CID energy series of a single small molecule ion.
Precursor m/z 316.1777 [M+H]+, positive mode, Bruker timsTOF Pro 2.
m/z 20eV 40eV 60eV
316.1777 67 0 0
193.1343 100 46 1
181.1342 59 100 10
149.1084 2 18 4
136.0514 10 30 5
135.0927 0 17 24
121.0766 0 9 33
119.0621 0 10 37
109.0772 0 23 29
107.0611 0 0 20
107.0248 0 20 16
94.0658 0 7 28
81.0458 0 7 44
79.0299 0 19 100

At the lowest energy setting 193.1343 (C11H17N2O+) is the base peak; at the highest, 79.0299 (C4H3N2+) is.
Fragments	193.1343 C11H17N2O+; 181.1342 C10H17N2O+; 149.1084 C9H13N2+; 136.0514 C6H6N3O+; 135.0927 C8H11N2+; 121.0766 C7H9N2+; 119.0621 C7H7N2+; 109.0772 C6H9N2+
Formula	C16H21N5O2
Name	N-{[(2R,3S)-2-(1-ethyl-1H-pyrazol-5-yl)oxan-3-yl]methyl}pyrimidine-4-carboxamide
Smiles	CCn1nccc1C1OCCCC1CNC(=O)c1ccncn1
